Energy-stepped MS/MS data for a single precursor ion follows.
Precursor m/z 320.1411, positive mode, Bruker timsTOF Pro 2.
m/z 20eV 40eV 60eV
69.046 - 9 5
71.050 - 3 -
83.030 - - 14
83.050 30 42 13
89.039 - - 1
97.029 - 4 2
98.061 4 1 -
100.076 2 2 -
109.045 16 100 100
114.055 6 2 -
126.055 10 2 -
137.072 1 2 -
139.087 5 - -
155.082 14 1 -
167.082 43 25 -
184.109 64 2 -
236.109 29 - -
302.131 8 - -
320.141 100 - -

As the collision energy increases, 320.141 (C16H19FN3O3+) gives way to 109.045 (C7H6F+) as the dominant ion.
So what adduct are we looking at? [M+H]+. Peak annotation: 236.109 C13H15FNO2+, 126.055 C6H8NO2+, 109.045 C7H6F+, 83.050 C5H7O+. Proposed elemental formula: C16H18FN3O3. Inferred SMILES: n1c(C)noc1C1OCCC1CNC(=O)Cc1ccccc1F. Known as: 2-(2-fluorophenyl)-N-{[(2S,3S)-2-(3-methyl-1,2,4-oxadiazol-5-yl)oxolan-3-yl]methyl}acetamide.
